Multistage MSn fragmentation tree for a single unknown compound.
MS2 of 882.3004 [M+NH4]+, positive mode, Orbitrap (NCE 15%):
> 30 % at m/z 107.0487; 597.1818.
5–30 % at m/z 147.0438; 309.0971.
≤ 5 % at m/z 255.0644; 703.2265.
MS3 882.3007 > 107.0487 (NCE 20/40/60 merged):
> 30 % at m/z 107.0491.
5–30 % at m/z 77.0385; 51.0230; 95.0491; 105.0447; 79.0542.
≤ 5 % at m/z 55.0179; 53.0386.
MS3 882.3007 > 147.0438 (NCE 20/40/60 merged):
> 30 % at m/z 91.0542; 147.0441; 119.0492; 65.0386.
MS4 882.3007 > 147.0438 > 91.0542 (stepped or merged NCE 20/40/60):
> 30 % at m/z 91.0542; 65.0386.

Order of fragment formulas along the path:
C40H52NO21+ -(C31H45NO19)-> C9H7O2+ -(C2O2)-> C7H7+
Give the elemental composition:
C40H48O21
Give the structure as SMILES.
CC(C)CC1(C(=O)OCc2ccc(OC3OC(CO)C(O)C(O)C3O)cc2)CC(=O)OC(C(=O)O)CC(=O)OCC2OC(O1)C(OC(=O)C=Cc1ccc(O)cc1)C(O)C2O
